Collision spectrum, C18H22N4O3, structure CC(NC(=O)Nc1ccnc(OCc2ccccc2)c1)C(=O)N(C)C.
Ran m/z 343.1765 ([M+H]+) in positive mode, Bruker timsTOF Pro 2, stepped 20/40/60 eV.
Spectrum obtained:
[
91.055|100
117.103|20
149.036|3
227.082|24
]
